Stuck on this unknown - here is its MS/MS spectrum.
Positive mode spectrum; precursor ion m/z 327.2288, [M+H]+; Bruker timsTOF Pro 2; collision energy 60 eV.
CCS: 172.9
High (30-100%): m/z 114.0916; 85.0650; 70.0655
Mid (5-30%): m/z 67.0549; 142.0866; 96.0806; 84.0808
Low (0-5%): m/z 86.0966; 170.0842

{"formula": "C17H30N2O4", "smiles": "COC1CCC(CCNC(=O)CN2CCCCC(O)C2=O)CC1"}
